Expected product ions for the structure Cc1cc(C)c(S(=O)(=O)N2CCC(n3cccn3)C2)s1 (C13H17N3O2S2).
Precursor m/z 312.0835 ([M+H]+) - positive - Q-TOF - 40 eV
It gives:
200.0495 77
180.0857 3
174.9890 62
136.0878 11
132.0121 10
127.0219 100
119.0610 2
111.0269 86
107.0611 3
99.0270 48
78.0467 8
77.0396 15
70.9958 3
69.0468 16
68.0505 31
67.0554 6
65.0396 3
